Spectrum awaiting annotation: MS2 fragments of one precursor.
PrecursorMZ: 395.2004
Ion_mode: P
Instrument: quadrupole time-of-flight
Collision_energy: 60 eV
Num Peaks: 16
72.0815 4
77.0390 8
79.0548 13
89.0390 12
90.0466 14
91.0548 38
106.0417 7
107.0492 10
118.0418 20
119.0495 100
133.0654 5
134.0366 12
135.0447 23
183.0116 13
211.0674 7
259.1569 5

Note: [M+H]+ assumed; M = 395.2004 - 1.0073 = 394.1931 Da.
Candidates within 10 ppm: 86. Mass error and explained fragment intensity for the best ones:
C18H24F2N6O2 +0.6 ppm, 96%
C20H30N2O4S +1.3 ppm, 96%
C15H25F3N6O3 -2.3 ppm, 92%
C14H31N6O3PS +3.9 ppm, 99%
Although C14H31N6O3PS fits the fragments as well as C20H30N2O4S does, the formula is C20H30N2O4S (+1.3 ppm, RDBE 7).
Product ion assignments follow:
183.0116 C8H7O3S+, loss of C12H24N2O
135.0447 C8H7O2+, loss of C12H24N2O2S
119.0495 C8H7O+, loss of C12H24N2O3S
118.0418 C8H6O+, loss of C12H25N2O3S
91.0548 C7H7+, loss of C13H24N2O4S
90.0466 C7H6+, loss of C13H25N2O4S
79.0548 C6H7+, loss of C14H24N2O4S
Assign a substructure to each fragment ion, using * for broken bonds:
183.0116 *C(=O)c1cc(S(*)(=O)=O)ccc1C
119.0495 *C(=O)c1cc(*)ccc1C
118.0418 *C(=O)c1cc(*)ccc1C
91.0548 *c1ccc(C)c(*)c1
The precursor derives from N,N-diethyl-4-methyl-3-{7-oxa-2-azaspiro[4.5]decane-2-carbonyl}benzene-1-sulfonamide (C20H30N2O4S), SMILES CCN(CC)S(=O)(=O)c1ccc(C)c(C(=O)N2CCC3(CCCOC3)C2)c1.
